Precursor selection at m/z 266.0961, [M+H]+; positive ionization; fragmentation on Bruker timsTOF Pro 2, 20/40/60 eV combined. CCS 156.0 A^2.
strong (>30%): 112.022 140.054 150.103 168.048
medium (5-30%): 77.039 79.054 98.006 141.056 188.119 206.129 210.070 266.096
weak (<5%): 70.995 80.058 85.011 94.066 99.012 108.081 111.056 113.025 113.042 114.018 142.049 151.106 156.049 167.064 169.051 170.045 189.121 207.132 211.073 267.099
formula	C12H15N3O2S
smiles	CCc1nc(Cn2c3c(sc2=O)CCCC3)no1
